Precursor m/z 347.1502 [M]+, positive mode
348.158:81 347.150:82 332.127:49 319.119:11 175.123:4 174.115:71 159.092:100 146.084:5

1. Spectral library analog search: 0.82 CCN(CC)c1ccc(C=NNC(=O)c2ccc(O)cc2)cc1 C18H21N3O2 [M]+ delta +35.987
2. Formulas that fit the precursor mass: C11H23F2N3O7 (+1.0 ppm), C17H22ClN5O (-1.6 ppm), C20H20F3NO (+3.0 ppm), C18H17N7O (+3.7 ppm), C10H18F5N7O (+4.2 ppm); 31 CHNOPSFCl formulas within 5 ppm
3. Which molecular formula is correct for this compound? C17H22ClN5O
4. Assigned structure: CCN(CC)c1ccc(C=NNC(=O)c2c(Cl)c(C)nn2C)cc1
5. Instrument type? Orbitrap ID-X
6. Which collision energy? 20% (normalized)
